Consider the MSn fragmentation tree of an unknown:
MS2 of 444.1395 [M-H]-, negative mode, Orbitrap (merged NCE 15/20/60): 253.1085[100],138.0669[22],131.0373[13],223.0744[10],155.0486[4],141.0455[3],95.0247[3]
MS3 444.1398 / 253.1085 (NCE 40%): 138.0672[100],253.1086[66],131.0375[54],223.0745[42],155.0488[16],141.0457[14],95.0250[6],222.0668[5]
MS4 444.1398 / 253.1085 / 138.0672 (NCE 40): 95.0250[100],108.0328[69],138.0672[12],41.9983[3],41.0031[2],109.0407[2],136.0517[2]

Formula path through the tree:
C20H17F3N7O2-, minus C6H4F3N3O gives C14H13N4O-, minus C8H5N gives C6H8N3O-
- Elemental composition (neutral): C20H18F3N7O2
- Structure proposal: CNCc1cc(Oc2ccc3c(ccn3C(=O)Nc3cc(C(F)(F)F)n(C)n3)c2)ncn1
- What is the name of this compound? Acrizanib
